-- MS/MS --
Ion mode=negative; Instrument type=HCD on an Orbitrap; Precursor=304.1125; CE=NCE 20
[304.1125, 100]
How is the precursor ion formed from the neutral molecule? [M-H]-. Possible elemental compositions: C15H19N3O2S (-0.1 ppm), C14H21ClFNO3 (+1.2 ppm), C8H19N9S2 (-2.3 ppm), C10H20ClN7S (+2.7 ppm); 22 CHNOPSFCl formulas within 5 ppm. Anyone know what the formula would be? C15H19N3O2S. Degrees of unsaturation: 8.
